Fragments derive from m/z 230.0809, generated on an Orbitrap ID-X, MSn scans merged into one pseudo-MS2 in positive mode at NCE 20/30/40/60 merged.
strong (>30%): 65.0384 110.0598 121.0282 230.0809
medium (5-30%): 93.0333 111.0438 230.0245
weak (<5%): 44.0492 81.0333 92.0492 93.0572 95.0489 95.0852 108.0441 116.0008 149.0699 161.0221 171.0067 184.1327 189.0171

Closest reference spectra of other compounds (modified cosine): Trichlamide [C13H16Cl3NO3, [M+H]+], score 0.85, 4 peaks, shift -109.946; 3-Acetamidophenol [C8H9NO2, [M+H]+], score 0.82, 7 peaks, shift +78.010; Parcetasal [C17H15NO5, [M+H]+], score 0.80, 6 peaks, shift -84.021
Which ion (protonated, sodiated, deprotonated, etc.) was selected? [M+H]+
Formula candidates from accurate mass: C13H11NO3 (-1.2 ppm), C8H12ClN5O (+2.6 ppm), C7H12N5O2P (+3.3 ppm), C6H11N7OS (-4.2 ppm); 8 CHNOPSFCl formulas within 5 ppm
Give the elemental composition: C13H11NO3
Which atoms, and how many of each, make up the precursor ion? C13H12NO3+
Top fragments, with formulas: 121.0282 C7H5O2+, 110.0598 C6H8NO+, 108.0441 C6H6NO+, 93.0333 C6H5O+, 65.0384 C5H5+
Propose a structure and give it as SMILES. O=C(Nc1ccc(O)cc1)c1ccccc1O
Compound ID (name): osalmid
